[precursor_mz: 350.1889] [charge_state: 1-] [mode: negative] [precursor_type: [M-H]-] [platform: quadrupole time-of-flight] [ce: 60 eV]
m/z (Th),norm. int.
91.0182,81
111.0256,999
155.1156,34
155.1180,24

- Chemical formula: C18H26FN3O3
- Connectivity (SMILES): CCNC(=O)C1CCCN(C(=O)NC(C)COc2ccc(F)cc2)C1
